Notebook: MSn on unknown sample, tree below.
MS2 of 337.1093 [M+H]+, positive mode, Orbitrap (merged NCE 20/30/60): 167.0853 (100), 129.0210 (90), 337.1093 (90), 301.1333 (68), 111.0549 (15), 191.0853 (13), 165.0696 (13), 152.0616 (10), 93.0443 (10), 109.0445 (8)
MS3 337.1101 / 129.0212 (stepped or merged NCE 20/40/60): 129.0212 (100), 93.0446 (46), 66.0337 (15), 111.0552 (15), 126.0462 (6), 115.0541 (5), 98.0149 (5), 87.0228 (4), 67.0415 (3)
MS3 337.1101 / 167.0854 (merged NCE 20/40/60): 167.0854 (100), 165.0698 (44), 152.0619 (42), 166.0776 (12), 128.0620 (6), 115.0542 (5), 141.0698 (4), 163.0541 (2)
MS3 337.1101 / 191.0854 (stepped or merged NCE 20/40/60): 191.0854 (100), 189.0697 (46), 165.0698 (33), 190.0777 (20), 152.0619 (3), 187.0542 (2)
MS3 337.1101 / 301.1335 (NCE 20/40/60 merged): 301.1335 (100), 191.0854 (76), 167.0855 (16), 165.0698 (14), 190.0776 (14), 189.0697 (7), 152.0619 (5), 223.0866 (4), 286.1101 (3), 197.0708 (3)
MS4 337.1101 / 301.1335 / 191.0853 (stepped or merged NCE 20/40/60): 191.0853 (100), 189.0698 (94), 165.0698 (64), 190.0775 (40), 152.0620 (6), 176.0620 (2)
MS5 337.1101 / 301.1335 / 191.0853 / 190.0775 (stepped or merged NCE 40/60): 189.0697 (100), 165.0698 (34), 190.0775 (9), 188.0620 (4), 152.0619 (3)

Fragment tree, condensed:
C20H18ClN2O+, minus C15H12O gives C5H6ClN2+
C20H18ClN2O+, minus C7H7ClN2O gives C13H11+
C20H18ClN2O+, minus C5H7ClN2O gives C15H11+
C20H18ClN2O+, minus ClH gives C20H17N2O+, minus C5H6N2O gives C15H11+, minus H gives C15H10+
{"formula": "C20H17ClN2O", "smiles": "O=C(CC(c1ccccc1)c1ccccc1)Nc1cccnc1Cl"}
